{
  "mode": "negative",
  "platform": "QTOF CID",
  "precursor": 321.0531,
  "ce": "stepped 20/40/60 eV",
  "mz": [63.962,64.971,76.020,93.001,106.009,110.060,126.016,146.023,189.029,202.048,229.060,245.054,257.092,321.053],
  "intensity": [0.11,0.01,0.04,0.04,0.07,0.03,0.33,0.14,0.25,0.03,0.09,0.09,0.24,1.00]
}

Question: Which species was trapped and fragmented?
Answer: [M-H]-
Question: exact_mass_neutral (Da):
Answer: 322.0599
Question: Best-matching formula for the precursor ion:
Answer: C12H12F3N2O3S-
Question: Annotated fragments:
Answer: 257.092 C12H12F3N2O-, 189.029 C7H4F3N2O-, 126.016 C6H2F2N-
Question: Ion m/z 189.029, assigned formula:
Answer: C7H4F3N2O-
Question: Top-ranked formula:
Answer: C12H13F3N2O3S
Question: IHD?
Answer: 6
Question: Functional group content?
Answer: amide; sulfone; pyridine; trifluoromethyl
Question: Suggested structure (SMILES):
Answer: CC1C(NC(=O)c2cccc(C(F)(F)F)n2)CCS1(=O)=O
